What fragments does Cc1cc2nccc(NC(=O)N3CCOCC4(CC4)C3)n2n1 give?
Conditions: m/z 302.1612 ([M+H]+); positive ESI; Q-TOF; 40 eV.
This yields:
100.0762 = 3% | 105.0456 = 4% | 128.1076 = 12% | 132.0560 = 3% | 134.0354 = 5% | 148.0513 = 11% | 160.0386 = 11% | 175.0618 = 100%
